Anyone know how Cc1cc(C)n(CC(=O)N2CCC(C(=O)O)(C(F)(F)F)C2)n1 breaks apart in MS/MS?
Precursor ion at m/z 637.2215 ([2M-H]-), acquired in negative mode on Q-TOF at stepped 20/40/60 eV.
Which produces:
-----
- 95.0624 , 50
- 118.0311 , 24
- 135.0561 , 230
- 254.1116 , 999
-----
CCS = 233.9
